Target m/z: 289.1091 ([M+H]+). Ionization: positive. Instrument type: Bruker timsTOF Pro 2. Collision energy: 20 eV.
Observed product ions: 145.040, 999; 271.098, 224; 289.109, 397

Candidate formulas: C17H12N4O (+2.5 ppm), C13H17FO6 (+3.1 ppm), C8H15F3N4O4 (-9.4 ppm); 37 CHNOPSFCl formulas within 10 ppm. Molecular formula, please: C17H12N4O. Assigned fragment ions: 271.098 C17H11N4+; 145.040 C8H5N2O+. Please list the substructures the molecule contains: amide; benzene ring; pyridine; pyrazole. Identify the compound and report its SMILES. O=C(Nc1cccc2cccnc12)c1cccc2cn[nH]c12.
